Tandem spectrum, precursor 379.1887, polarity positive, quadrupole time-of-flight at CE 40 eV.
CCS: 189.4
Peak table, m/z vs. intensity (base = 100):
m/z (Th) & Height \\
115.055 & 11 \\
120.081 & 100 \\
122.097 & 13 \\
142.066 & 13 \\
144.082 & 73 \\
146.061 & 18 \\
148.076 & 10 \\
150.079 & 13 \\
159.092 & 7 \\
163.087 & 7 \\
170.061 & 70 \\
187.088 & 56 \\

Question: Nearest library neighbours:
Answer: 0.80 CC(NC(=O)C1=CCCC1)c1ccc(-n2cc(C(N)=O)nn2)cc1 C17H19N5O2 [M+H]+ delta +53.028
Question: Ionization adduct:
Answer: [M+H]+
Question: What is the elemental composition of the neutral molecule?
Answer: C20H22N6O2
Question: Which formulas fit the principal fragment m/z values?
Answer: 163.087 C9H11N2O+, 159.092 C10H11N2+, 148.076 C9H10NO+, 146.061 C9H8NO+, 122.097 C8H12N+, 120.081 C8H10N+
Question: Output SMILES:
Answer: CC(NC(=O)c1cccc(N(C)C)c1)c1ccc(-n2cc(C(N)=O)nn2)cc1
